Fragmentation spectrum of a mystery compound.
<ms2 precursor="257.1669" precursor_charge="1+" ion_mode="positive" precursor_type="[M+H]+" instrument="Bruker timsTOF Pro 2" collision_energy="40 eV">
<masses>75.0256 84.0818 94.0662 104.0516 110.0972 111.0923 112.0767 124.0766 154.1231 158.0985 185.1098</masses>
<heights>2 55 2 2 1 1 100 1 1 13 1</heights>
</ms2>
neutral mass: 256.1587
precursor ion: C13H22FN2O2+
fragments: 158.0985 C8H13FNO+, 112.0767 C6H10NO+, 84.0818 C5H10N+
diagnostic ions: 84.0818 = tetrahydropyridinium (piperidine type)
formula: C13H21FN2O2
groups: amide; piperidine
smiles: O=C(NCC1CC1)C1CCCN(C(=O)CCF)C1
